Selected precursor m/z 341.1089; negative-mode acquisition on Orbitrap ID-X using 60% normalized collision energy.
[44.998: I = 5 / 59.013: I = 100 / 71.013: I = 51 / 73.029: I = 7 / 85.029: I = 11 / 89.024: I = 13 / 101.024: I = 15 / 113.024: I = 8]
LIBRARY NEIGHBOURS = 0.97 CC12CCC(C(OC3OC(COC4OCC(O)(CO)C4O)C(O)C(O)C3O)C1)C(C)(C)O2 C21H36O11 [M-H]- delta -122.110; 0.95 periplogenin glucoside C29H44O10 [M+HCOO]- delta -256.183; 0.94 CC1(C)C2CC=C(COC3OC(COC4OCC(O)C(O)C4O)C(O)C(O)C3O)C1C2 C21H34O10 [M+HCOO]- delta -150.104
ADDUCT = [M-H]-
FORMULA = C12H22O11
PRECURSOR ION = C12H21O11-
FRAGMENTS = 89.024 C3H5O3-; 73.029 C3H5O2-; 71.013 C3H3O2-; 59.013 C2H3O2-; 44.998 CHO2-
SMILES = OCC1OC(OCC2OC(O)C(O)C(O)C2O)C(O)C(O)C1O
NAME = melibiose
REPORTED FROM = Escherichia coli, Homo sapiens and others
